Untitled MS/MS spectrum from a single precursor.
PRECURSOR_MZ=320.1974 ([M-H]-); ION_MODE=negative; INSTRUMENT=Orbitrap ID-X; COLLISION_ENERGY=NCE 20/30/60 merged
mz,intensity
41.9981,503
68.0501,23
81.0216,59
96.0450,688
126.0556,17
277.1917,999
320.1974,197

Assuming [M-H]-, what neutral mass results? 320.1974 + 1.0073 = 321.2047 Da.
Of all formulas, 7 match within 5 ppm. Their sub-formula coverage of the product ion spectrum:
C12H28ClN7O +0.9 ppm, 100%
C11H28N7O2P +1.5 ppm, 100%
C17H27N3O3 -1.8 ppm, 100%
Coverage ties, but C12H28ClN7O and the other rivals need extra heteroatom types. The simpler C17H27N3O3 is right (-1.8 ppm; RDBE 6).
Assigned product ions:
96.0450 C5H6NO-, loss of C12H20N2O2
41.9981 CNO-, loss of C16H26N2O2; cyanate
Annotation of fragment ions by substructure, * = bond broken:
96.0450 *CCCC(=O)NC*
Candidate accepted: C(CCC(=O)NCc1cn(CC)c(=O)[nH]c1=O)C1CCCCC1, C17H27N3O3.
